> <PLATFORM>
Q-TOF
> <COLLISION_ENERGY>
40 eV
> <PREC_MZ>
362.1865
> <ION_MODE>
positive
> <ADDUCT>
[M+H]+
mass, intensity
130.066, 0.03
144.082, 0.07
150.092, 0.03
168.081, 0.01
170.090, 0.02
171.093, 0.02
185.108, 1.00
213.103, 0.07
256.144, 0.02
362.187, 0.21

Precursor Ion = C22H24N3O2+
Formula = C22H23N3O2
Groups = amide, benzene ring, pyrazole
Smiles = CC1COc2ccccc2N1C(=O)Cc1c(C)nn(-c2ccccc2)c1C
Name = 2-(3,5-dimethyl-1-phenyl-1H-pyrazol-4-yl)-1-(3-methyl-3,4-dihydro-2H-1,4-benzoxazin-4-yl)ethan-1-one
